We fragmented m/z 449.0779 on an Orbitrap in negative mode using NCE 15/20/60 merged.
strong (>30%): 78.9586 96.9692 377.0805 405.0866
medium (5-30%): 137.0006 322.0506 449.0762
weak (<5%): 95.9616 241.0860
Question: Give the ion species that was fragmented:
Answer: [M-H]-
Question: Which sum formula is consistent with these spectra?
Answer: C17H16FN6O6P
Question: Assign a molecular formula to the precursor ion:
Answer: C17H15FN6O6P-
Question: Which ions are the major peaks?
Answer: 405.0866 C16H15FN6O4P-, 96.9692 H2O4P-, 78.9586 O3P-
Question: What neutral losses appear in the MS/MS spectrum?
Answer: CO2 (carbon dioxide) to 405.0866
Question: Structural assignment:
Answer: Cn1nnc(-c2ccc(-c3ccc(N4CC(COP(=O)(O)O)OC4=O)cc3F)cn2)n1
Question: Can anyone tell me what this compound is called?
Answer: Tedizolid phosphate
